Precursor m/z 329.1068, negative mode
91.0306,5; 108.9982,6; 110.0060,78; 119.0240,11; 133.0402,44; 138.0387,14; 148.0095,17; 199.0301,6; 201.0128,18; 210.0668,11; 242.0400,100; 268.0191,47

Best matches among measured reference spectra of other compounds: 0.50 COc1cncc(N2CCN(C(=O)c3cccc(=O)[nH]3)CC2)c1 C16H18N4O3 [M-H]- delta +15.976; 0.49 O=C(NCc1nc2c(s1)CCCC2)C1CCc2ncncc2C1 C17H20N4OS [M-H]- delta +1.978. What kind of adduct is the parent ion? [M-H]-. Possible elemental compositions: C16H18N4O2S (-2.9 ppm), C13H20Cl2N6 (+4.3 ppm), C12H20F2O8 (+4.4 ppm), C12H19F4N2O2P (+6.2 ppm); 67 CHNOPSFCl formulas within 10 ppm. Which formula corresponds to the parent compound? C16H18N4O2S. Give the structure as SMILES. CCSc1ccc(C(=O)Nc2cccc(NC(=O)NC)c2)cn1. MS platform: Bruker timsTOF Pro 2. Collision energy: 60 eV. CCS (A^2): 195.9.
